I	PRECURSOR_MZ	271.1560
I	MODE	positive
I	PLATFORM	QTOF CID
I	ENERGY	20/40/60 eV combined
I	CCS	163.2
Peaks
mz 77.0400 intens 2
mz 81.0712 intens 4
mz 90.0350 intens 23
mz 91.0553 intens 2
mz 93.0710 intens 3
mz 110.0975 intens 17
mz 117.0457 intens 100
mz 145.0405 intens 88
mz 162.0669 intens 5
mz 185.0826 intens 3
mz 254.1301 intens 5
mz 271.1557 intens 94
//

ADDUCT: [M+H]+
FORMULA: C15H18N4O
SMILES: NC1CN(C(=O)c2cc3cccn3cn2)CC12CCC2
NAME: 6-{pyrrolo[1,2-c]pyrimidine-3-carbonyl}-6-azaspiro[3.4]octan-8-amine
